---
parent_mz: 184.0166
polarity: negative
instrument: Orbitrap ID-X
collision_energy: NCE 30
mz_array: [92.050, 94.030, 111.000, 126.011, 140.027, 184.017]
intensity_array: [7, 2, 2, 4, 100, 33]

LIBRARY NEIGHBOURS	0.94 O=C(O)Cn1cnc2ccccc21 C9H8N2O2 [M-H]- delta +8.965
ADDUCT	[M-H]-
NEUTRAL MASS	185.0244
FORMULA	C8H8ClNO2
FRAGMENTS	140.027 C7H7ClN-; 126.011 C6H5ClN-; 92.050 C6H6N-
SMILES	O=C(O)CNc1ccc(Cl)cc1
